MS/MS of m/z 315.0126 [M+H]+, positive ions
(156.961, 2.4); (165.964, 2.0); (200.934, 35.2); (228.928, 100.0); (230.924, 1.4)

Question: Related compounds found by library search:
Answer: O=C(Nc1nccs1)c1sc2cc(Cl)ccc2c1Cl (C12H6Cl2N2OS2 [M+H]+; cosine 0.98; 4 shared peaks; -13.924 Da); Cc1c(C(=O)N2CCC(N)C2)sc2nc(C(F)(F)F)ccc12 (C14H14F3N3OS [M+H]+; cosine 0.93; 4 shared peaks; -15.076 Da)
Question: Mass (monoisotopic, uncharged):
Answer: 314.0047
Question: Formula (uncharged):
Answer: C13H12Cl2N2OS
Question: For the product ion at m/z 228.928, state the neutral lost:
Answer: C4H10N2
Question: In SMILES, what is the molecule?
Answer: NC1CCN(C(=O)c2sc3cc(Cl)ccc3c2Cl)C1
Question: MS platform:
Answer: Bruker timsTOF Pro 2
Question: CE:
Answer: 40 eV
Question: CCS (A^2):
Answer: 166.0
